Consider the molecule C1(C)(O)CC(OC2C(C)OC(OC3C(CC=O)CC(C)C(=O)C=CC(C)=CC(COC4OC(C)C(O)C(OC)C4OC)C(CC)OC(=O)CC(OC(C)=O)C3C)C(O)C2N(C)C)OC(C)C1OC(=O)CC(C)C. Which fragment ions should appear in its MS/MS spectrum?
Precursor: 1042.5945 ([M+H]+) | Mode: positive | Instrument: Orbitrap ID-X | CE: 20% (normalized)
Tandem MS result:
abundant [over 30%] | 109.0647,174.1128,229.1444
less abundant [5 to 30%] | 83.0489,132.1020
low abundance [up to 5%] | 127.0755
